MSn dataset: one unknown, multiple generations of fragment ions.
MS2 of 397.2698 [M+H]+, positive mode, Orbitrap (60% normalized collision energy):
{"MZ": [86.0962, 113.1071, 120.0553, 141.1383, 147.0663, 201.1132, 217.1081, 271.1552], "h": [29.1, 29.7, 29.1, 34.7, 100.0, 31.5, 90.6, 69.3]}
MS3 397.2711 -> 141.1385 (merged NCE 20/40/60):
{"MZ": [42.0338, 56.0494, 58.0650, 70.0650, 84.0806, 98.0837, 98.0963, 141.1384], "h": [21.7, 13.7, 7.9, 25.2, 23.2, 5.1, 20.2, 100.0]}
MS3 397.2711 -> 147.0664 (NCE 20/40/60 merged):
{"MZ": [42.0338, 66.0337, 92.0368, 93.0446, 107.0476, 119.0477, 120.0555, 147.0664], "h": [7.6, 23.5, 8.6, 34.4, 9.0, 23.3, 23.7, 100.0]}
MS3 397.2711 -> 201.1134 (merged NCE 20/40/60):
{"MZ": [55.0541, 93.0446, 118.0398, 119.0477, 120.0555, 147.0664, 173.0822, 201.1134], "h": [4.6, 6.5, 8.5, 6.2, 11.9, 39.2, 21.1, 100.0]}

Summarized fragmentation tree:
C22H33N6O+ -(C14H16N4O)-> C8H17N2+
C22H33N6O+ -(C15H26N2O)-> C7H7N4+
C22H33N6O+ -(C11H20N2O)-> C11H13N4+
Anyone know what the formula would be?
C22H32N6O
Propose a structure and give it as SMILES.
CC(C)N1CCN(CC#CCOC2CCN(c3ccc4nccn4n3)CC2)CC1
Identity:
1-{4-[(1-{imidazo[1,2-b]pyridazin-6-yl}piperidin-4-yl)oxy]but-2-yn-1-yl}-4-(propan-2-yl)piperazine
